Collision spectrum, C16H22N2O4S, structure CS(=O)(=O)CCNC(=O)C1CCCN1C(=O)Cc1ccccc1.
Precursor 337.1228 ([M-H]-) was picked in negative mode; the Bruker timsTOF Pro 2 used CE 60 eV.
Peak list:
strong (>30%): 63.9622 77.9779 78.9864 93.0020
medium (5-30%): 117.0353
weak (<5%): 85.0420 113.0736
Ion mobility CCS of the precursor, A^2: 180.3
